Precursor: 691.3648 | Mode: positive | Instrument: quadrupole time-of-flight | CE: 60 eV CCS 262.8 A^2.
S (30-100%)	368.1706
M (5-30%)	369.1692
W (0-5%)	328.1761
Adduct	[2M+H]+
Formula	C17H23N5O3
